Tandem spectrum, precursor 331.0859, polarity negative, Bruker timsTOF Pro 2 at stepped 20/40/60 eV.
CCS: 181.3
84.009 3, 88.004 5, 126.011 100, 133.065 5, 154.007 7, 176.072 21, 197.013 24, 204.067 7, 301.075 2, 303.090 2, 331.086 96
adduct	[M-H]-
candidate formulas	C17H17ClN2O3 (+1.2 ppm), C8H22ClN6O2PS (-5.8 ppm), C13H23Cl2FO4 (-7.7 ppm), C11H24O7S2 (-9.5 ppm), C12H13N8O2P (+9.8 ppm); 82 CHNOPSFCl formulas within 10 ppm
formula	C17H17ClN2O3
fragments	197.013 C8H6ClN2O2-, 176.072 C10H10NO2-, 126.011 C6H5ClN-
smiles	O=C(Nc1cccc(Cl)c1)C(=O)NC(CO)Cc1ccccc1
